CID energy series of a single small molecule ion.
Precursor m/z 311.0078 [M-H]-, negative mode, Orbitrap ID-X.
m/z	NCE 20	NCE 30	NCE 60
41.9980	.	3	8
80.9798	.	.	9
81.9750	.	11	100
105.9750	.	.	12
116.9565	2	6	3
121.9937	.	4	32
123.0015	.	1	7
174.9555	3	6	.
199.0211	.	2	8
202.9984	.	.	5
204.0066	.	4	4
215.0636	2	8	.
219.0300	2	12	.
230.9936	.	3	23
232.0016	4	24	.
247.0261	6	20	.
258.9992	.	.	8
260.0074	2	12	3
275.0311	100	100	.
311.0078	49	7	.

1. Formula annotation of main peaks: 275.0311 C13H11N2OS2-; 260.0074 C12H8N2OS2-; 121.9937 C5H2N2S-; 105.9750 C5NS-
2. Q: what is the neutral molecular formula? C13H13ClN2OS2
3. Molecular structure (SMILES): CCc1c(C(=O)NN=Cc2ccc(Cl)s2)csc1C
4. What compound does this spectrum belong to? N'-[(5-chloro-2-thienyl)methylene]-4-ethyl-5-methyl-3-thiophenecarbohydrazide
